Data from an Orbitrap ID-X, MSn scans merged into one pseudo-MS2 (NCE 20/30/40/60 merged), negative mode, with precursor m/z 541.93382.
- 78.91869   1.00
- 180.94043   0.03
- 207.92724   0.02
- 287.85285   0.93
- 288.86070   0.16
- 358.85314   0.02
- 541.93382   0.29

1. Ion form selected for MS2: [M-H]-
2. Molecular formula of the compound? C22H15Br2N3O4
3. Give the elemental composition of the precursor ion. C22H14Br2N3O4-
4. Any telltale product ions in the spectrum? 78.91869 = bromide
5. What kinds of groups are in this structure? amide; phenol; benzene ring; aryl bromide
6. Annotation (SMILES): O=C(NCc1ccc(Oc2ccccc2)cc1)c1nc(-c2cc(Br)c(O)c(Br)c2)no1
